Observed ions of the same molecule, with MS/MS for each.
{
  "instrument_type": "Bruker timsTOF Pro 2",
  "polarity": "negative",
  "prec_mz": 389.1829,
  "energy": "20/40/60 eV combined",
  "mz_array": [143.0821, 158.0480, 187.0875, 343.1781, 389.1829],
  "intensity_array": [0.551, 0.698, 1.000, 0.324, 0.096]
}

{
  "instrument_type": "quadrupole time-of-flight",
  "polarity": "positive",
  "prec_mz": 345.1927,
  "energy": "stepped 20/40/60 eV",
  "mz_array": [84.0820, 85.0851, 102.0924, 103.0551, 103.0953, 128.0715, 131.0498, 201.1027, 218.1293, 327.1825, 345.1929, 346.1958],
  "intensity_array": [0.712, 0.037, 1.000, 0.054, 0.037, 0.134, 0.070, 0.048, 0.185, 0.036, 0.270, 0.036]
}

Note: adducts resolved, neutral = 344.1847 from 389.1829 as [M+HCOO]-, 344.1854 from 345.1927 as [M+H]+.
Formula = C18H24N4O3
Fragments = from the [M+HCOO]- precursor, 343.1781 C18H23N4O3-; 187.0875 C11H11N2O-; 143.0821 C6H11N2O2-
Smiles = CCc1noc(-c2ccc(CCNC(=O)N3CCCC(O)C3)cc2)n1
